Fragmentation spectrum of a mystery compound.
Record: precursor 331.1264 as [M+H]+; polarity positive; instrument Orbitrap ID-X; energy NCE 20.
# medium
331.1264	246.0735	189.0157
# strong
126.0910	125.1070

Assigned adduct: [M+H]+. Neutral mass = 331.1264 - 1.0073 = 330.1191 Da.
Accurate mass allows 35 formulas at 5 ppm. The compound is C15H17F3N2O3 (0.0 ppm, 7 rings plus double bonds).
Fragment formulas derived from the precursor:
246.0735 C11H11F3NO2+, loss of C4H7NO
189.0157 C8H4F3O2+, loss of C7H14N2O
126.0910 C7H12NO+, loss of C8H6F3NO2
125.1070 C7H13N2+, loss of C8H5F3O3
Result: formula C15H17F3N2O3, SMILES CC(CN1CCCC1=O)NC(=O)c1ccc(OC(F)(F)F)cc1
